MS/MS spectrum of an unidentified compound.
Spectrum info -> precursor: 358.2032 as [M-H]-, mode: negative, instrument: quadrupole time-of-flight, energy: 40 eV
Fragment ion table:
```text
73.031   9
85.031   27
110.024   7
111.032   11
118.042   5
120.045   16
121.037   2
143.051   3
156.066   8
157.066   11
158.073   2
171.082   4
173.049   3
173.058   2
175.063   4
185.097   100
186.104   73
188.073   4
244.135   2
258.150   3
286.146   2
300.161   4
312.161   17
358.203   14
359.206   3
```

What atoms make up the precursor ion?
C21H28NO4-
Precursor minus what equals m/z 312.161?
C2H6O
What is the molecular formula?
C21H29NO4
Tentative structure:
COc1ccc(C2(C(=O)NCC3(O)CCOC3C)CC3(CCC3)C2)cc1
Identified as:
N-[(3-hydroxy-2-methyloxolan-3-yl)methyl]-2-(4-methoxyphenyl)spiro[3.3]heptane-2-carboxamide
